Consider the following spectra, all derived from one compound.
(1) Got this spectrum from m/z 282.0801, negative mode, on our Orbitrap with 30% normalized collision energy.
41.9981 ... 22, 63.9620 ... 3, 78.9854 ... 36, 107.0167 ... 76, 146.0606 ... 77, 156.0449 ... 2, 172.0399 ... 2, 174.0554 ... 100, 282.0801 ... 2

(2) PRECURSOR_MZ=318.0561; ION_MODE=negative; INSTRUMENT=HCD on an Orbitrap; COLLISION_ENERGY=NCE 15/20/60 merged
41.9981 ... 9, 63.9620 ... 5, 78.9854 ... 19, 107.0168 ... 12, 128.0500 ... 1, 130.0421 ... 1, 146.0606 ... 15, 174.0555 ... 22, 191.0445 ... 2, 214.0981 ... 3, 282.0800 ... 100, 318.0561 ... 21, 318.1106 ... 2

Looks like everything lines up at 283.0874 from 282.0801 as [M-H]-; 283.0867 from 318.0561 as [M+Cl]- neutral.
Chemical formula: C13H17NO4S. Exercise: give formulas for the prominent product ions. from the [M+Cl]- precursor, 282.0800 C13H16NO4S-; 174.0555 C10H8NO2-; 146.0606 C9H8NO-; 107.0168 C3H7O2S-; 78.9854 CH3O2S-. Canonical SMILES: CC(C(=O)NC1c2ccccc2CC1O)S(C)(=O)=O. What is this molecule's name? N-[(1S,2R)-2-hydroxy-2,3-dihydro-1H-inden-1-yl]-2-methanesulfonylpropanamide.
